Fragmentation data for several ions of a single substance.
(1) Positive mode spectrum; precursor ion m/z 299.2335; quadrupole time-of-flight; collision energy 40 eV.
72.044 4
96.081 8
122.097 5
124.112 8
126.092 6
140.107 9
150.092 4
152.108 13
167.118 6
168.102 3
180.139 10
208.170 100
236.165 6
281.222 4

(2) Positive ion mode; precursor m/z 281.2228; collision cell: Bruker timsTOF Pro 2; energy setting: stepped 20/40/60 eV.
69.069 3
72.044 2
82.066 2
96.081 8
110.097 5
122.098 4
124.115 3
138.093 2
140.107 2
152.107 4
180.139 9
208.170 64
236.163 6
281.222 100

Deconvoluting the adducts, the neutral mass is 298.2262 from 299.2335 as [M+H]+; 298.2261 from 281.2228 as [M+H-H2O]+.
1. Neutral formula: C16H30N2O3
2. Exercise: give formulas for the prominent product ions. from the [M+H-H2O]+ precursor, 236.163 C14H22NO2+; 208.170 C13H22NO+; 180.139 C11H18NO+; 110.097 C7H12N+; 96.081 C6H10N+
3. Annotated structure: CN(C)C(=O)CC1(O)CCCN(CCOCC2CCC2)C1
